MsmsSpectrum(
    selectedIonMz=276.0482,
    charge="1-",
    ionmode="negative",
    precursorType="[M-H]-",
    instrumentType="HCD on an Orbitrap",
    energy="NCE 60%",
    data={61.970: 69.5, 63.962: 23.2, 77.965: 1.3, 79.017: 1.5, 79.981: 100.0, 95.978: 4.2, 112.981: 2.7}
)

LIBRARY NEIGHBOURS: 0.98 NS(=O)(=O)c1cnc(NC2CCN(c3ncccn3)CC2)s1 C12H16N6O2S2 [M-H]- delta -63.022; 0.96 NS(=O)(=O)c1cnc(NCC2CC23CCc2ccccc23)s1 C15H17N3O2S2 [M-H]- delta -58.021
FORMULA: C9H15N3O3S2
FRAGMENTS: 95.978 C3N2S-; 79.981 H2NO2S-; 63.962 O2S-; 61.970 NOS-
RDBE: 4
SMILES: NS(=O)(=O)c1cnc(NC2CCCC(O)C2)s1
